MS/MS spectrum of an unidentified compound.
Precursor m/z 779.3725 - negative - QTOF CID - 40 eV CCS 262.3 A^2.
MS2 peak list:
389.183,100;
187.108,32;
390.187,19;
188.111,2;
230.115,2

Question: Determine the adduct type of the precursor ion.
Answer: [2M-H]-
Question: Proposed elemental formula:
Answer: C19H26N4O5
Question: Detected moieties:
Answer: carboxylic acid, lactam, tertiary amine, urea, benzene ring, morpholine
Question: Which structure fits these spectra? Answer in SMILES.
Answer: CN(CC(=O)O)CC1CN(C(=O)NC2CC(=O)N(c3ccccc3)C2)CCO1
